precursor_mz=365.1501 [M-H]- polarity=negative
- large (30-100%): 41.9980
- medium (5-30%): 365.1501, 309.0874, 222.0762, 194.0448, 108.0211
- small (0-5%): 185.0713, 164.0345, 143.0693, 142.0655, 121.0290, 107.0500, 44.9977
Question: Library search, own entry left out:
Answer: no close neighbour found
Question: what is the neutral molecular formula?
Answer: C21H22N2O4
Question: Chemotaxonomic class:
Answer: Organoheterocyclic compounds > Indoles and derivatives
Question: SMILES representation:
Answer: COc1cc2c(cc1C(=O)NCCc1c[nH]c3ccccc13)OCCCO2
Question: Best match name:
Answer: N-[2-(1H-indol-3-yl)ethyl]-8-methoxy-3,4-dihydro-2H-1,5-benzodioxepine-7-carboxamide
Question: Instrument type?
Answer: Orbitrap ID-X
Question: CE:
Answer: 45% (normalized)
